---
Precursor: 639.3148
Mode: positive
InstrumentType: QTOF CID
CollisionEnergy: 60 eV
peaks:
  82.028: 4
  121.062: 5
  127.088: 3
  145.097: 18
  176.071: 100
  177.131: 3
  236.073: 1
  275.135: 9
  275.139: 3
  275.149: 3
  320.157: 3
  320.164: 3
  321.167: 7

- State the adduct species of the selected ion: [2M+H]+
- Deduce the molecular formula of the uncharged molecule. C16H21N3O4
- Which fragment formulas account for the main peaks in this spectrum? 275.139 C15H19N2O3+, 176.071 C10H10NO2+, 145.097 C6H13N2O2+, 82.028 C4H4NO+
- IHD? 8
- Connectivity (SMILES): NC(=O)C1(O)CCCN(C(=O)c2cc3c([nH]c2=O)CCCC3)C1
